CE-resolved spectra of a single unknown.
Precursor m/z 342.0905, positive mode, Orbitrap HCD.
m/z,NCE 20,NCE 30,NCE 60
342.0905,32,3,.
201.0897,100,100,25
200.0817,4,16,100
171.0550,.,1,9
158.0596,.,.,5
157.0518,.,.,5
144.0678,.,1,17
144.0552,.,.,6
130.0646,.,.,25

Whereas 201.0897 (C11H11N3O+) is the most intense fragment under gentle conditions, 200.0817 (C11H10N3O+) prevails under harsh ones.
{"adduct": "[M+H]+", "fragments": "201.0897 C11H11N3O+, 200.0817 C11H10N3O+, 144.0678 C9H8N2+", "formula": "C17H15N3O3S", "smiles": "Cn1nc(-c2ccccc2NS(=O)(=O)c2ccccc2)ccc1=O"}
